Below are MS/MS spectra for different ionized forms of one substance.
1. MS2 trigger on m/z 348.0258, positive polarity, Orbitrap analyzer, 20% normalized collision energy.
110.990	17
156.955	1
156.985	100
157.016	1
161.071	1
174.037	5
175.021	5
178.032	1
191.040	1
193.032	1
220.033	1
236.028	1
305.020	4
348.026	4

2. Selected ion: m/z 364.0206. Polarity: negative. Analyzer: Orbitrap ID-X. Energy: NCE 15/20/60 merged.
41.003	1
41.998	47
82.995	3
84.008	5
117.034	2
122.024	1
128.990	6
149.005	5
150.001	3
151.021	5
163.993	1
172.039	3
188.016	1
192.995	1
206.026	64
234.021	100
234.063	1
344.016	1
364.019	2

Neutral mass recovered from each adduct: 365.0291 from 348.0258 as [M+H-H2O]+, 365.0279 from 364.0206 as [M-H]-.
FORMULA	C17H13ClFNO3S
FRAGMENTS	from the [M+H-H2O]+ precursor, 175.021 C10H7OS+; 174.037 C10H8NS+; 156.985 C7H3ClFO+
SMILES	O=C(NCC(O)c1ccc(-c2ccsc2)o1)c1c(F)cccc1Cl
